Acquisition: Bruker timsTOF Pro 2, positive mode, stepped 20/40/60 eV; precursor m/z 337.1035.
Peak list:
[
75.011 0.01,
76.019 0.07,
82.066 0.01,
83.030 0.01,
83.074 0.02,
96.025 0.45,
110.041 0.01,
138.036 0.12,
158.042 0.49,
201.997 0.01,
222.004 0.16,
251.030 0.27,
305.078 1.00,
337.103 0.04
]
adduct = [M+H]+
formula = C13H18F2N2O4S
smiles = COC1CCCN(S(=O)(=O)c2cccnc2OCC(F)F)C1
